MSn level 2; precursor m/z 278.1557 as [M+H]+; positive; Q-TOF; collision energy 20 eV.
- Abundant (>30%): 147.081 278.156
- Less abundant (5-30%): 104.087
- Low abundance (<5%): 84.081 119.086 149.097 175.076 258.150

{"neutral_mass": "277.1478", "precursor_ion": "C16H21FNO2+", "formula": "C16H20FNO2", "groups": "amide, benzene ring", "smiles": "Cc1cc2c(cc1C)C(C(=O)NC1CC(C)(F)C1)CO2"}
